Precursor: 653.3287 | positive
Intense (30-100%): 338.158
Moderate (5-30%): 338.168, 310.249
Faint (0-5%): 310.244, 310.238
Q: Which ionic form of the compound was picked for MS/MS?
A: [2M+Na]+
Q: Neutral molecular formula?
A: C16H21N5O2
Q: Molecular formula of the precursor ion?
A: C32H42N10NaO4+
Q: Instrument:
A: Bruker timsTOF Pro 2
Q: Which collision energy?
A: 20 eV
Q: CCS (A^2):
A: 250.1
